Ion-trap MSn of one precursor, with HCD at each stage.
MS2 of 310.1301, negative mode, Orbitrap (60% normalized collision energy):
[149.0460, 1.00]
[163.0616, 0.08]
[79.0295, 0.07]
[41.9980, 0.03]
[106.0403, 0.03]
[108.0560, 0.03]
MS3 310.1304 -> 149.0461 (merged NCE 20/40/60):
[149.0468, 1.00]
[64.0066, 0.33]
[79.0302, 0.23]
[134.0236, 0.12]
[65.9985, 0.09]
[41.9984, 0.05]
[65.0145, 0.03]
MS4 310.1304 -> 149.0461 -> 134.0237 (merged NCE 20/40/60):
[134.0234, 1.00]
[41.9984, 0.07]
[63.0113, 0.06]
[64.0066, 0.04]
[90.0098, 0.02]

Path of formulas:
C16H16N5O2- -(C10H11NO)-> C6H5N4O- -(CH3)-> C5H2N4O-
1. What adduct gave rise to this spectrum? [M-H]-
2. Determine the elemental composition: C16H17N5O2
3. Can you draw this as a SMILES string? c1nn(C)c2ncn(CC(=O)Nc3ccc(C)c(C)c3)c(=O)c12
